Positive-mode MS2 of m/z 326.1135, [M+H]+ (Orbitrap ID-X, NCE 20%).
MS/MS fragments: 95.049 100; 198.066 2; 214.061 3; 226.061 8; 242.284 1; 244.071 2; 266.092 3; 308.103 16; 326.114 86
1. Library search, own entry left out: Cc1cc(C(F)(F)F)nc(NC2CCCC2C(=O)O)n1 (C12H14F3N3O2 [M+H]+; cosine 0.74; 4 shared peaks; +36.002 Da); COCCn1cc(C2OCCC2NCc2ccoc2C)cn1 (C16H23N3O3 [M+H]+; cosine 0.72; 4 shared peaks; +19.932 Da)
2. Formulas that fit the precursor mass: C17H15N3O4 (-0.1 ppm), C13H19F3NO3P (+2.3 ppm), C11H21Cl2N5O2 (-3.1 ppm); 29 CHNOPSFCl formulas within 5 ppm
3. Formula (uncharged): C17H15N3O4
4. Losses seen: H2O (water) to 308.103
5. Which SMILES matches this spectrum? n1(-c2cccc(NC(=O)Cc3ccc(C)o3)c2)ccc(C(=O)O)n1
